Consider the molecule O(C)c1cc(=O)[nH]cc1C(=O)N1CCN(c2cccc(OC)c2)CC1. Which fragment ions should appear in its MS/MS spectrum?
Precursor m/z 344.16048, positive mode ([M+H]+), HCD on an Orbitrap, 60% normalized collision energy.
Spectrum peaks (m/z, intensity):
m/e Abund
91.05399 8
92.99684 8
95.02374 8
109.03937 24
121.06465 18
124.03913 10
150.09137 48
152.03422 100
161.05953 8
193.13385 16
